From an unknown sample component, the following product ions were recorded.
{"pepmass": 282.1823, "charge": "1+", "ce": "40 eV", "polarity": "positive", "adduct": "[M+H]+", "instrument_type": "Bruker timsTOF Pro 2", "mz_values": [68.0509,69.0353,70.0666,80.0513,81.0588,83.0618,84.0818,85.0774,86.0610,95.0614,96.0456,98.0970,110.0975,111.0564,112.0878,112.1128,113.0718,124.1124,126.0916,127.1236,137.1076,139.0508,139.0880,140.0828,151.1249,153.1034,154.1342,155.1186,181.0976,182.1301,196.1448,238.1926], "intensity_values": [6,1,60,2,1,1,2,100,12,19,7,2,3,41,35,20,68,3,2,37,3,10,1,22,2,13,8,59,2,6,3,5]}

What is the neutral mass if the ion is [M+H]+? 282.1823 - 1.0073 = 281.1750 Da.
Candidates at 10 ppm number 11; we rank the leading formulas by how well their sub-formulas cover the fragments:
C14H23N3O3 +3.8 ppm, 100%
C8H24N7O2P +7.5 ppm, 79%
C9H21F2N7O -9.0 ppm, 76%
Final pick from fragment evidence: C14H23N3O3, at +3.8 ppm, RDBE 5.
Main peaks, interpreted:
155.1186 C8H15N2O+, loss of C6H9NO2
113.0718 C5H9N2O+, loss of C9H15NO2
111.0564 C5H7N2O+, loss of C9H17NO2
85.0774 C4H9N2+, loss of C10H15NO3
70.0666 C4H8N+, loss of C10H16N2O3
Fragment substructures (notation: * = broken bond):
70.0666 *CN(*)C(C)C
Record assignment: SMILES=CC(C)N1CCCC(n2nc(C(C)(C)C)oc2=O)C1=O; formula=C14H23N3O3
